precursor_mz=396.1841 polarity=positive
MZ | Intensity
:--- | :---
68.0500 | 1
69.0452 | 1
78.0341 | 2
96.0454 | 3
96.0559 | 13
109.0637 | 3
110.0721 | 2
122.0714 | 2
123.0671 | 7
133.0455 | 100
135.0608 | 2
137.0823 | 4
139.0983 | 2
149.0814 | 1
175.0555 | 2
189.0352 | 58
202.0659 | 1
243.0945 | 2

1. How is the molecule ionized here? [M+H]+
2. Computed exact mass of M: 395.1758
3. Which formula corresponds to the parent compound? C21H22FN5O2
4. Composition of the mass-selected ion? C21H23FN5O2+
5. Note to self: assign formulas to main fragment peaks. 189.0352 C11H6FO2+; 137.0823 C6H9N4+; 133.0455 C9H6F+; 96.0559 C4H6N3+
6. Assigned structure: Nc1ccnc(CN(C)C2CCN(C(=O)c3ccc(-c4ccccc4F)o3)C2)n1
7. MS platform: Bruker timsTOF Pro 2
8. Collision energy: 60 eV
9. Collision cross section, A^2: 193.8
